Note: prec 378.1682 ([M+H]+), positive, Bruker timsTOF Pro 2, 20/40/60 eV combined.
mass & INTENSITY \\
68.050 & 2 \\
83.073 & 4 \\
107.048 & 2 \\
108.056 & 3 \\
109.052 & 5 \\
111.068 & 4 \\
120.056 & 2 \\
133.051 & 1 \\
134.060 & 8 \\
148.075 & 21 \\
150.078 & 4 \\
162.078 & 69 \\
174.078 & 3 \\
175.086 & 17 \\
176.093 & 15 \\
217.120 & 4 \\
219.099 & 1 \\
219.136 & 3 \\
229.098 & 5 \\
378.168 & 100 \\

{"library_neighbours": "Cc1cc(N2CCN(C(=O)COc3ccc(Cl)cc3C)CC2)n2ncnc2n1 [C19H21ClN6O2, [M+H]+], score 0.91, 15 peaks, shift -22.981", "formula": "C19H19N7O2", "precursor_ion": "C19H20N7O2+", "fragments": "176.093 C8H10N5+, 175.086 C10H11N2O+, 162.078 C7H8N5+, 148.075 C9H10NO+, 134.060 C8H8NO+", "smiles": "Cc1cc(N2CCN(C(=O)COc3ccccc3C#N)CC2)n2ncnc2n1"}
